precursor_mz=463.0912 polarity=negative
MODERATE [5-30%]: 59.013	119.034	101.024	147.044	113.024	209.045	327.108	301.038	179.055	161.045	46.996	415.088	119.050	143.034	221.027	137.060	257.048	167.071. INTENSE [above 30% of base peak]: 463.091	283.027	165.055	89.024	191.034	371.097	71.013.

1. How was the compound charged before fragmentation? [M-H]-
2. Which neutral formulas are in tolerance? C18H24O12S (-0.8 ppm), C28H17FN2O2S (-2.2 ppm), C18H22ClFN2O9 (-2.8 ppm), C22H22ClF5OS (-3.3 ppm), C25H18ClF5O (+4.0 ppm); 206 CHNOPSFCl formulas within 5 ppm
3. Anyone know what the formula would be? C18H24O12S
4. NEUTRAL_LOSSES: C6H12O6 (a hexose) to 283.027
5. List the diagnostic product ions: 113.024 = hexuronic-acid or hexose ring fragment, 59.013 = acetate or sugar cross-ring ion
6. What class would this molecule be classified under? Prenol lipids
7. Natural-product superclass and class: Terpenoids > Monoterpenoids
8. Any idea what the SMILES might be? CSC(=O)OCC1=CC(O)C2C(C(=O)O)=COC(OC3OC(CO)C(O)C(O)C3O)C12
9. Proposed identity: paederosidic acid
10. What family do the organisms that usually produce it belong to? Rubiaceae
11. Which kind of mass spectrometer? Orbitrap ID-X
12. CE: 20% (normalized)
